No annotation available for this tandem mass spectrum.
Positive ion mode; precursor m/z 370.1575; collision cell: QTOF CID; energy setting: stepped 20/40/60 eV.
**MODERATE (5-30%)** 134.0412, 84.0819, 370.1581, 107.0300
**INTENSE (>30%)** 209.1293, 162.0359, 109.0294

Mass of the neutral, [M+H]+ basis: 370.1575 - 1.0073 = 369.1502 Da
Mass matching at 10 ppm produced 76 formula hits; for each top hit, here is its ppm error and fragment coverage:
C17H21F2N3O4 +0.6 ppm, 100%
C14H22F3N3O5 -2.5 ppm, 100%
C20H20FN3O3 +3.7 ppm, 100%
Explained-intensity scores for C20H20FN3O3 and C17H21F2N3O4 are indistinguishable; the molecular formula is C20H20FN3O3 (+3.7 ppm, RDBE 12).
Observed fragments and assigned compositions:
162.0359 C9H5FNO+, loss of C11H16N2O2
134.0412 C8H5FN+, loss of C12H16N2O3
84.0819 C5H10N+, loss of C15H11FN2O3; tetrahydropyridinium (piperidine type)
Product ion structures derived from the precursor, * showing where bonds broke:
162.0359 *C(=O)c1c[nH]c2cc(F)ccc12
134.0412 *c1c[nH]c2cc(F)ccc12
84.0819 *C1CCN(*)CC1
So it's O=C(NC1CCN(C(=O)c2c[nH]c3cc(F)ccc23)CC1)c1ccoc1C, which fits C20H20FN3O3.
